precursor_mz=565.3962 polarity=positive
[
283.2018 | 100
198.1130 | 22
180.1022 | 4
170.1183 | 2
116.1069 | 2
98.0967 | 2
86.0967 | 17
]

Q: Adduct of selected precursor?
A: [2M+H]+
Q: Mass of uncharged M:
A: 282.1943
Q: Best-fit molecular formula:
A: C15H26N2O3
Q: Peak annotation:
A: 283.2018 C15H27N2O3+; 198.1130 C10H16NO3+; 86.0967 C5H12N+
Q: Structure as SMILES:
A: CC(C)CN1CC(C(=O)N2CCCC(O)C2C)CC1=O
Q: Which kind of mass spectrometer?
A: Bruker timsTOF Pro 2
Q: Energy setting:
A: 20/40/60 eV combined
Q: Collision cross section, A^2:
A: 239.6
